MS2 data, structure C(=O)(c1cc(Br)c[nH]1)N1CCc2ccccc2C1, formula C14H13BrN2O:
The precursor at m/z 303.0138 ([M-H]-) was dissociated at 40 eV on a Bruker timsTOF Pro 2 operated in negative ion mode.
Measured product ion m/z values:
78.919 = 100, 143.944 = 55, 285.000 = 5, 303.012 = 19
CCS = 163.5
